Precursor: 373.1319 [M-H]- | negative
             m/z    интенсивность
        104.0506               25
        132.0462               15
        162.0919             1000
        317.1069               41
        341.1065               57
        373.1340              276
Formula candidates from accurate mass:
C19H23N2O4P (-1.0 ppm), C15H28F2O4S2 (-1.4 ppm), C20H23ClN2O3 (-1.5 ppm), C14H18N10OS (+1.6 ppm), C20H23ClF4 (-8.7 ppm); 106 CHNOPSFCl formulas within 10 ppm
Composition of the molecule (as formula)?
C20H23ClN2O3
Top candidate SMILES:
CCC(=O)NC(C(=O)NCC(OC)c1ccc(Cl)cc1)c1ccccc1
Instrument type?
Bruker timsTOF Pro 2
CE:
stepped 20/40/60 eV
Collision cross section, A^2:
195.1
